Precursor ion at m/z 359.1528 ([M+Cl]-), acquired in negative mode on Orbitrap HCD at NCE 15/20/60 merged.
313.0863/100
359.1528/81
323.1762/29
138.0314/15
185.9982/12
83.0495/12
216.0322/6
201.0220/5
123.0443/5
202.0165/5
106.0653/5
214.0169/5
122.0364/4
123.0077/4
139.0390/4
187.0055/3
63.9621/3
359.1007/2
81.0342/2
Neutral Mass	324.1838
Formula	C20H24N2O2
Neutral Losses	ClH (hydrogen chloride) to 323.1762
Groups	amide; benzene ring
Smiles	Cc1cccc(NC(=O)CCCCC(=O)Nc2cccc(C)c2)c1
Name	N,N'-bis(3-methylphenyl)hexanediamide
